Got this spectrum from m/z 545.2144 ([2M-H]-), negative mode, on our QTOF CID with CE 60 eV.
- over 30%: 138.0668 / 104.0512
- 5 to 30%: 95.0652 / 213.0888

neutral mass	273.1113
formula	C14H15N3O3
fragments	138.0668 C6H8N3O-, 104.0512 C7H6N-
smiles	Cc1cc(C(=O)NCc2cccc(C(=O)O)c2)n(C)n1
name	3-{[(1,3-dimethyl-1H-pyrazol-5-yl)formamido]methyl}benzoic acid
